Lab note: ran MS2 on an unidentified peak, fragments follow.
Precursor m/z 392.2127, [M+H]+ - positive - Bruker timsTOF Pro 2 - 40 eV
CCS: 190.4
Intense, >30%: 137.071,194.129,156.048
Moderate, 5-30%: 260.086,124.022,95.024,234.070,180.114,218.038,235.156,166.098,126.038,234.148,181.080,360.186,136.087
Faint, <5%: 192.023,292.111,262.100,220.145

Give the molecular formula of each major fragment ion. 194.129 C10H16N3O+, 156.048 C7H10NOS+, 137.071 C7H9N2O+, 124.022 C6H6NS+, 95.024 C4H3N2O+
What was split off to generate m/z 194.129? C9H14N2OS
Anyone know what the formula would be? C19H29N5O2S
RDBE: 8
What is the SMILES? COC(C)c1nc(CN2CCCN(C(=O)c3ccn(C(C)C)n3)CC2)cs1
